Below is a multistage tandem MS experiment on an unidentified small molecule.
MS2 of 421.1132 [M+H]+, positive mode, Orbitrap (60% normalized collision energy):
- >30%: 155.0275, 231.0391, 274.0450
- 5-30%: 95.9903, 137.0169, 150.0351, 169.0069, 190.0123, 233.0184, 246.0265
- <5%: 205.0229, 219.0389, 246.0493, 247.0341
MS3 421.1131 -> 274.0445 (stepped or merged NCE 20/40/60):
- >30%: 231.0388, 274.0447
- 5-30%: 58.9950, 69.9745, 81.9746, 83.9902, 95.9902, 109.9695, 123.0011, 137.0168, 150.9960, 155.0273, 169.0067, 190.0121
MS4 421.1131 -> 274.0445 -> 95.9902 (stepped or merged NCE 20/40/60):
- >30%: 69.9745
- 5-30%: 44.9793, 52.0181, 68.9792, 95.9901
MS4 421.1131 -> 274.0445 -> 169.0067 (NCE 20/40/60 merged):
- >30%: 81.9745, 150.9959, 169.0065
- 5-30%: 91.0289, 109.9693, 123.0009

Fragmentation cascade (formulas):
C22H18FN4O2S+ -(C9H9NO)-> C13H9FN3OS+
formula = C22H17FN4O2S
smiles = Cc1nc2c(=O)n(CC(=O)N3CCc4ccccc43)nc(-c3ccc(F)cc3)c2s1
